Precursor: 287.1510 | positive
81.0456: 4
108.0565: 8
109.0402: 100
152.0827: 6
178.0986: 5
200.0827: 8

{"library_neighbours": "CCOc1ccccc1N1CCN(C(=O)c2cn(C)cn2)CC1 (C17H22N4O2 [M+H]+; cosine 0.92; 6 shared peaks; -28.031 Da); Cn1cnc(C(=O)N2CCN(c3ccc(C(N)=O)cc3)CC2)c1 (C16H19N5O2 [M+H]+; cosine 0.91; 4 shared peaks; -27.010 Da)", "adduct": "[M+H]+", "formula": "C15H18N4O2", "fragments": "178.0986 C9H12N3O+, 152.0827 C7H10N3O+, 109.0402 C5H5N2O+, 108.0565 C5H6N3+, 81.0456 C4H5N2+", "smiles": "Cn1cnc(C(=O)N2CCN(c3ccccc3O)CC2)c1", "name": "2-[4-(1-methyl-1H-imidazole-4-carbonyl)piperazin-1-yl]phenol", "instrument": "Bruker timsTOF Pro 2", "collision_energy": "40 eV", "ccs": "169.2"}
